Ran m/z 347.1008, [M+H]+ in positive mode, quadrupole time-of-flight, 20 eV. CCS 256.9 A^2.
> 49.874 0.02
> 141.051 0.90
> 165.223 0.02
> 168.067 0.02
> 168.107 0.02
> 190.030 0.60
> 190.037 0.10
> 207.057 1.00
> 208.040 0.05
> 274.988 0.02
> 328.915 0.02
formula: C18H13F3N2O2
fragments: 207.057 C10H8FN2O2+; 190.030 C10H5FNO2+; 141.051 C8H7F2+
smiles: CC(NC(=O)c1cc(-c2ccccc2F)on1)c1ccc(F)c(F)c1
